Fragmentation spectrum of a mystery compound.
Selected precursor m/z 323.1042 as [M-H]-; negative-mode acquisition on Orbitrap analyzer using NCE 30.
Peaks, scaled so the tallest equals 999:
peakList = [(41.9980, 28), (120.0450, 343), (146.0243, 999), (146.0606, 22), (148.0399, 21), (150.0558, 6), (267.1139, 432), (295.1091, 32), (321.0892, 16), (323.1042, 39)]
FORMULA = C18H16N2O4
SMILES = O=C1c2ccccc2C(O)N1CCN1C(=O)c2ccccc2C1O
